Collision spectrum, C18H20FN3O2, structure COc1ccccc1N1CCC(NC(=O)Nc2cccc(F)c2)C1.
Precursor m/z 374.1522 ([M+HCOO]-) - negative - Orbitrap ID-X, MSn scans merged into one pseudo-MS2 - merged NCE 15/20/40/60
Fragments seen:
strong (>30%): 110.0411 328.1467
medium (5-30%): 44.9977 50.0035 90.0349
